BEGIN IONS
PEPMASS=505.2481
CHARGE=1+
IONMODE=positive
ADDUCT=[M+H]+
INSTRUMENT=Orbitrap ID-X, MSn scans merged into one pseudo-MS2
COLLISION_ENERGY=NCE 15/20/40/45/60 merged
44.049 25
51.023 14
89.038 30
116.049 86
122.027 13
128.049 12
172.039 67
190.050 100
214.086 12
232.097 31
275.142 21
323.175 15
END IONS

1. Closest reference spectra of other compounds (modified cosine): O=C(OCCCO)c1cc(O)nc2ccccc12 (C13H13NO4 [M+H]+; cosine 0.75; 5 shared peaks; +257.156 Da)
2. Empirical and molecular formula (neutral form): C25H36N4O5S
3. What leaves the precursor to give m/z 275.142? C13H14N2O2
4. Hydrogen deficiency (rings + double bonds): 10
5. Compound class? Organoheterocyclic compounds > Quinolines and derivatives
6. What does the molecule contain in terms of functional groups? amide; alcohol; tertiary amine; sulfonamide; benzene ring; pyridine; piperidine
7. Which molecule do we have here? Velusetrag
8. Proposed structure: c1cccc2c1cc(C(=O)NC1CC3CCC(C1)N3CC(O)CN(C)S(C)(=O)=O)c(=O)n2C(C)C
